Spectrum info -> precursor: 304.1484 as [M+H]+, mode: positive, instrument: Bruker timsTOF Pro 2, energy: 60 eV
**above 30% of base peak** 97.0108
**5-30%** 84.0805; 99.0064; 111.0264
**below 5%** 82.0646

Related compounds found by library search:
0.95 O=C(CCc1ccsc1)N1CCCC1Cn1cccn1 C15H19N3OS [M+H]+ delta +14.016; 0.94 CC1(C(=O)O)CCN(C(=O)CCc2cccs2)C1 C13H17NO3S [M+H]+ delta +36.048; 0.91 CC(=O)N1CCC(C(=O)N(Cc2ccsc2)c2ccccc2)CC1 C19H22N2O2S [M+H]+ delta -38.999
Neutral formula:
C16H21N3OS
Propose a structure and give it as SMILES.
Cc1cnn(CC2CCCN2C(=O)CCc2ccsc2)c1
